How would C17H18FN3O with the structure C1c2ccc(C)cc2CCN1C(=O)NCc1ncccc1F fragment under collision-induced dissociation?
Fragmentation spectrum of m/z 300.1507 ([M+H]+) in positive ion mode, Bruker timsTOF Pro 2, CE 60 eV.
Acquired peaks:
83.030:0.34 90.034:0.12 91.055:0.28 110.040:1.00 115.054:0.14 119.086:0.17 128.061:0.26 129.070:0.24 130.067:0.17 141.058:0.17 156.081:0.28
